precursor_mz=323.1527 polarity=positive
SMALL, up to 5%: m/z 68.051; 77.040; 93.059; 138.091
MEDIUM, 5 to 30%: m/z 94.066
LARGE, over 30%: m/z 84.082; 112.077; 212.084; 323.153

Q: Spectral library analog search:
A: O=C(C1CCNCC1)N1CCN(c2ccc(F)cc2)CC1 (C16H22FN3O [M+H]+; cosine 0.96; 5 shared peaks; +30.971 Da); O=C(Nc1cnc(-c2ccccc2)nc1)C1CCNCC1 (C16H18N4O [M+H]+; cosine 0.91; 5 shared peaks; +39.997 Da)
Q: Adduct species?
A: [M+H]+
Q: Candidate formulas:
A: C17H23ClN2O2 (+1.9 ppm), C12H24Cl2N6 (+4.6 ppm), C13H21F3N4S (+4.7 ppm); 38 CHNOPSFCl formulas within 10 ppm
Q: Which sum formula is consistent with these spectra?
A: C17H23ClN2O2
Q: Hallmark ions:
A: 84.082 = tetrahydropyridinium (piperidine type); 77.040 = phenyl
Q: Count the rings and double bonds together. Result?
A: 7
Q: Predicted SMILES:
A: O=C(C1CCNCC1)N1CCC(Oc2ccccc2Cl)CC1
Q: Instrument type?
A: Bruker timsTOF Pro 2
Q: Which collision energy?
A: stepped 20/40/60 eV
Q: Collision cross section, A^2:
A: 180.2
